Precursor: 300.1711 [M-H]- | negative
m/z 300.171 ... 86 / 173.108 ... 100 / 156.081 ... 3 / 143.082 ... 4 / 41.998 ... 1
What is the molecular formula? C17H23N3O2
Determine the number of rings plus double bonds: 8
Tentative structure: Cc1cccc2[nH]cc(CCNC(=O)NC3CCOCC3)c12
Instrument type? Orbitrap ID-X
Energy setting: NCE 20%
